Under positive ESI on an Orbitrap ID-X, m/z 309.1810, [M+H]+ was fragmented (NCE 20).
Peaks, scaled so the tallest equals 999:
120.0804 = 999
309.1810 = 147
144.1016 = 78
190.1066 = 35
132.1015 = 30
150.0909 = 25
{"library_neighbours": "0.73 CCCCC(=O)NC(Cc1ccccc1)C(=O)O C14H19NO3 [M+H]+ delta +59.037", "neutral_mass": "308.1736", "formula": "C16H24N2O4", "class": "Hybrid peptides", "smiles": "CC(C)CC(NC(=O)C(O)C(N)Cc1ccccc1)C(=O)O", "name": "Bestatin", "reported_from": "Streptomyces olivoreticuli, Streptomyces abikoensis"}
